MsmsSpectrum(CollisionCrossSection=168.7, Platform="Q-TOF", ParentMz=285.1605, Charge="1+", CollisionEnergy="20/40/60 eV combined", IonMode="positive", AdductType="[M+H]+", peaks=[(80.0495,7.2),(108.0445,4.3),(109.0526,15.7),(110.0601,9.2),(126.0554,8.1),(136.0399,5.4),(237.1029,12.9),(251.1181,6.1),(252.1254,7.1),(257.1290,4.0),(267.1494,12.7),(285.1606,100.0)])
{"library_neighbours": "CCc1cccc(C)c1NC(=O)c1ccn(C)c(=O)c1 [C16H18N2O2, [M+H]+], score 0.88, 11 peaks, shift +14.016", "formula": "C17H20N2O2", "fragments": "267.1494 C17H19N2O+, 237.1029 C15H13N2O+, 109.0526 C6H7NO+", "smiles": "CCc1cccc(CC)c1NC(=O)c1ccn(C)c(=O)c1"}
